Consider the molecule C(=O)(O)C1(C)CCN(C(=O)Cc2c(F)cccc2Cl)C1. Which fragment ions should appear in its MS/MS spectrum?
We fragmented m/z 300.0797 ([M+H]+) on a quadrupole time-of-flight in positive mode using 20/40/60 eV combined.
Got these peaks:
82.065 3 C5H8N+
84.081 65 C5H10N+
107.029 9 C7H4F+
108.037 6 C7H5F+
112.076 19 C6H10NO+
116.990 3
130.087 35 C6H12NO2+
143.006 100 C7H5ClF+
254.074 9 C13H14ClFNO+
300.080 57 C14H16ClFNO3+
